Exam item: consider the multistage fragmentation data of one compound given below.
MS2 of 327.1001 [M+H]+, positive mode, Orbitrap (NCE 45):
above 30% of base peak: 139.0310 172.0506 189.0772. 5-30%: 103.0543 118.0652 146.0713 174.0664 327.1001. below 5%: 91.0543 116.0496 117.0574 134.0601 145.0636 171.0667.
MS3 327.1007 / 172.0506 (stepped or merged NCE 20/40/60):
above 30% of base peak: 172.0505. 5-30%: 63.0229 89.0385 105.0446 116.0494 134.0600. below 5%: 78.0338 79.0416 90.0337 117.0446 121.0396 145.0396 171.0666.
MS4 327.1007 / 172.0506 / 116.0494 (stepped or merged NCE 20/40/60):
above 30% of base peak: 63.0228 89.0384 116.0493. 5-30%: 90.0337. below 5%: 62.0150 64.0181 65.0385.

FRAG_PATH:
C17H16ClN4O+, minus C8H10ClN gives C9H6N3O+, minus CN2O gives C8H6N+
Formula	C17H15ClN4O
Smiles	C(=O)(NC(C)c1ccc(Cl)cc1)c1cn[nH]c1-c1cccnc1
